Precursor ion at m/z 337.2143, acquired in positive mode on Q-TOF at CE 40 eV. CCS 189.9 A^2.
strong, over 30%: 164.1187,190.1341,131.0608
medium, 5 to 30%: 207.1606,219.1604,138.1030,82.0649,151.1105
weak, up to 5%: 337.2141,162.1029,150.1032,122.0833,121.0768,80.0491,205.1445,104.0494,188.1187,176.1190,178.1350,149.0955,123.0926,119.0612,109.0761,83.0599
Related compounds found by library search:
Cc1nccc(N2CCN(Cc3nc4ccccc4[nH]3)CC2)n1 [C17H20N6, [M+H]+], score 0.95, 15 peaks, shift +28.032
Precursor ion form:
[M+H]+
Q: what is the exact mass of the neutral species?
336.2062
MolecularFormula:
C19H24N6
What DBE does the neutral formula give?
11
Compound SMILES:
c1(C)cc(N2CCN(Cc3nc4ccccc4[nH]3)CC2)nc(CC)n1
